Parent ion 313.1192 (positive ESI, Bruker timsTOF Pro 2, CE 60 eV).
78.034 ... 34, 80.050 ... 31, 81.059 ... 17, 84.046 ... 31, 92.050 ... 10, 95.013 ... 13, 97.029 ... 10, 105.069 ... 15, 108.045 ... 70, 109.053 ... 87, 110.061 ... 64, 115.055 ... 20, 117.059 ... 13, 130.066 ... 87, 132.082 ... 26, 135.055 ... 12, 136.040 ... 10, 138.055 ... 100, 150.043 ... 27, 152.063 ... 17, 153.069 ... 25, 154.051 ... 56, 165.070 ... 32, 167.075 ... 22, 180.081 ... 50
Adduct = [M+H]+
Formula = C17H16N2O4
Fragments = 138.055 C7H8NO2+, 130.066 C9H8N+, 109.053 C6H7NO+
Smiles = Cn1cc(C(=O)N2Cc3ccccc3CC2C(=O)O)ccc1=O
